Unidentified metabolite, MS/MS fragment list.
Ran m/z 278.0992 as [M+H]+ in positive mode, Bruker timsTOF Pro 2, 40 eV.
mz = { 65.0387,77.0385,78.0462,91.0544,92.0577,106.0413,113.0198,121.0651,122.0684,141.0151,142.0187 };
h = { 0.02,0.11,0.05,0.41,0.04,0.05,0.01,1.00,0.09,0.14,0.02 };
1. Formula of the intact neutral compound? C15H13F2NO2
2. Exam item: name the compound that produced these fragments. 2,5-difluoro-N-[(3-methoxyphenyl)methyl]benzamide
3. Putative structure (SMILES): COc1cccc(CNC(=O)c2cc(F)ccc2F)c1
